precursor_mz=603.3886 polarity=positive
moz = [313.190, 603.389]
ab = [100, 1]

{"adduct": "[2M+Na]+", "formula": "C17H26N2O2", "precursor_ion": "C34H52N4NaO4+", "instrument": "Bruker timsTOF Pro 2", "collision_energy": "20 eV", "ccs": "256.3"}
